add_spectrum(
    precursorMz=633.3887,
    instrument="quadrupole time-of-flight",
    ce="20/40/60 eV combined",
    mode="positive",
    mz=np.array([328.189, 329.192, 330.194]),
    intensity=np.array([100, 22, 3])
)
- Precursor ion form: [2M+H]+
- Formula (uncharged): C17H24N4O2
